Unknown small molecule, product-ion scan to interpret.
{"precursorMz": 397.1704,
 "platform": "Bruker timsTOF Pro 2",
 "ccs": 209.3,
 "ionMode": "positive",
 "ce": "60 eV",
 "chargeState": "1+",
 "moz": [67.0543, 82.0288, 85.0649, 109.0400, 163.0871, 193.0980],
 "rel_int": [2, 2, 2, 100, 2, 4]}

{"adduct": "[M+H]+", "formula": "C21H24N4O2S", "groups": "amide, benzene ring, pyrazole, thiazole", "name": "N-[4-(4-ethylphenyl)-1,3-thiazol-2-yl]-5-methyl-1-(oxan-4-yl)-1H-pyrazole-4-carboxamide", "smiles": "CCc1ccc(-c2csc(NC(=O)c3cnn(C4CCOCC4)c3C)n2)cc1"}
